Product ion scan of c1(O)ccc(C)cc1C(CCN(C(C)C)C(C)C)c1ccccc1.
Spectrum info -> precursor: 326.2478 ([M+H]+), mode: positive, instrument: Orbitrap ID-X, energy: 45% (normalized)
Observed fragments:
strong, above 30% of base peak: m/z 72.0803 [C4H10N+] 121.0644 [C8H9O+] 147.0802 [C10H11O+] 197.0960 [C14H13O+]
medium, 5-30%: m/z 91.0538 [C7H7+] 117.0695 [C9H9+] 119.0851 [C9H11+] 284.2015 [C19H26NO+]
